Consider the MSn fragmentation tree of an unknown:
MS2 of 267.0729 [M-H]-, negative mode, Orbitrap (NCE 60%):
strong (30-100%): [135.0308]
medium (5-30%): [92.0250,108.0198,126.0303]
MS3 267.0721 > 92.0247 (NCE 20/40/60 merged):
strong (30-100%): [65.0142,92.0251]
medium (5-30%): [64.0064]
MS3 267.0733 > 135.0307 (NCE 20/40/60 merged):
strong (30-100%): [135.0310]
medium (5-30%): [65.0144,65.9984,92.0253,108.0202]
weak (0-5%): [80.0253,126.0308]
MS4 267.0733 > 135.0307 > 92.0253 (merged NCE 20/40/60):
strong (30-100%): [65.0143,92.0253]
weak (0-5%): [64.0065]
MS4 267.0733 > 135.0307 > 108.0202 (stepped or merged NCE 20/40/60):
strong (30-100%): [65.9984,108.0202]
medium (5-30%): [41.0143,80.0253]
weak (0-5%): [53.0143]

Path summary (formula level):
C10H11N4O5- -(C5H8O4)-> C5H3N4O- -(CHNO)-> C4H2N3-
C10H11N4O5- -(C5H8O4)-> C5H3N4O- -(CHN)-> C4H2N3O-
- What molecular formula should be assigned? C10H12N4O5
- Where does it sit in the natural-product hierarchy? Carbohydrates; Nucleosides; Purine nucleos(t)ides
- Structure, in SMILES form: O=c1nc[nH]c2c1ncn2C1OC(CO)C(O)C1O
- Record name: inosine
